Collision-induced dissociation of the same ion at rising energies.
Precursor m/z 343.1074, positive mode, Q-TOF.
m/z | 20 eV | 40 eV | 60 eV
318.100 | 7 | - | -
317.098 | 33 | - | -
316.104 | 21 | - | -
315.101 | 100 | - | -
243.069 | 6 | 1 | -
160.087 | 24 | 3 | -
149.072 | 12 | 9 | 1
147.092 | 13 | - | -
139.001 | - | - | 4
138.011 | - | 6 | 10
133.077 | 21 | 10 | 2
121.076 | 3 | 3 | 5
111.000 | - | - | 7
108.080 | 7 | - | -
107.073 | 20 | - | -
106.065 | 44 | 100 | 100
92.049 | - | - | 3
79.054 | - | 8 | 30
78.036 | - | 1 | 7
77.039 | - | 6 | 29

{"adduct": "[M+H]+", "fragments": "149.072 C8H9N2O+, 147.092 C9H11N2+, 133.077 C8H9N2+, 107.073 C7H9N+, 106.065 C7H8N+, 79.054 C6H7+, 77.039 C6H5+", "formula": "C16H15ClN6O", "smiles": "Cc1cccnc1CNC(=O)Cn1nnc(-c2ccc(Cl)cc2)n1"}
